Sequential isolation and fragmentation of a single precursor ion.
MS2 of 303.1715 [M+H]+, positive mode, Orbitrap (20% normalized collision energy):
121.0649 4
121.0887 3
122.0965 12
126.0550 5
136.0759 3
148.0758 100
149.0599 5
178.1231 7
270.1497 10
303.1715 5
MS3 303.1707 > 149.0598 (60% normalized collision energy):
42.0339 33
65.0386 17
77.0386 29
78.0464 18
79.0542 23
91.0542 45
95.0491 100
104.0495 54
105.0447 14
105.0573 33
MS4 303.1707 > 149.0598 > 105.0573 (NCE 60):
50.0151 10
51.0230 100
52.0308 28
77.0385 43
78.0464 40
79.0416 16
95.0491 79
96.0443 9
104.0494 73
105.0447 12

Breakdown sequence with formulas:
C17H23N2O3+ -(C8H14N2O)-> C9H9O2+
Q: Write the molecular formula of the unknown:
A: C17H22N2O3
Q: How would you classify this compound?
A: Carbonyl compounds
Q: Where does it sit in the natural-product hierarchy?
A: Polyketides; Linear polyketides
Q: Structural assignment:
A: CC(C=CC(=O)NO)=CC(C)C(=O)c1ccc(N(C)C)cc1
Q: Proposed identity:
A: trichostatin A
